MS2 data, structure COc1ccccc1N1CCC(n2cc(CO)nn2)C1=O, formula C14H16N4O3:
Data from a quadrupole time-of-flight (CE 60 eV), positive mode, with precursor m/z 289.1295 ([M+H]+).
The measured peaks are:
'146.061','53' [C9H8NO+]
'130.065','51' [C9H8N+]
'120.045','100' [C7H6NO+]
'119.073','12' [C8H9N+]
'118.065','28' [C8H8N+]
'104.050','9' [C7H6N+]
'103.054','10' [C8H7+]
'91.054','10' [C7H7+]
'77.039','28' [C6H5+]
Ion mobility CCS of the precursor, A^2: 169.7
